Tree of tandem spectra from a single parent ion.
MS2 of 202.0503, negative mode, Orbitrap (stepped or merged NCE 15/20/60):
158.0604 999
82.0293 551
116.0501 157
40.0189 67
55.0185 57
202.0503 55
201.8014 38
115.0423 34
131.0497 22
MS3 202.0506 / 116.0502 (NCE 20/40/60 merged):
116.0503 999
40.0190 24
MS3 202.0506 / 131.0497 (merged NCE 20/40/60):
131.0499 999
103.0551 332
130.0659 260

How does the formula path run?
C11H8NO3-, minus C3H2O3 gives C8H6N-
Question: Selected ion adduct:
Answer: [M-H]-
Question: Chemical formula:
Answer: C11H9NO3
Question: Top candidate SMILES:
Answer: Cc1onc(-c2ccccc2)c1C(=O)O
